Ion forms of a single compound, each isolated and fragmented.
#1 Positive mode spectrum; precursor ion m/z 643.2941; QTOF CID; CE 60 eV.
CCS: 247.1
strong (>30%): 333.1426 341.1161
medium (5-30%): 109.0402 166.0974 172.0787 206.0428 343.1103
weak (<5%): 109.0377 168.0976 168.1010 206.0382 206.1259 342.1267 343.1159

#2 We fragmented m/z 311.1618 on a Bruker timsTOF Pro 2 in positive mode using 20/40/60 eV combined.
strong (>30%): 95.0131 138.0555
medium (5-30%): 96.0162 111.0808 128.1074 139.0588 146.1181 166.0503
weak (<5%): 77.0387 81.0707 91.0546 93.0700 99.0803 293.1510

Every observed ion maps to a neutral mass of 310.1524 from 643.2941 as [2M+Na]+; 310.1545 from 311.1618 as [M+H]+.
- Empirical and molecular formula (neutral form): C15H22N2O5
- Formula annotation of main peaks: from the [2M+Na]+ precursor, 333.1426 C15H22N2NaO5+; 206.0428 C8H9NNaO4+; 168.1010 C9H14NO2+; 109.0402 C5H5N2O+; 109.0377 C3H6N2NaO+
- What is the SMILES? CC(C)CC(CNC(=O)C(C)NC(=O)c1ccco1)C(=O)O
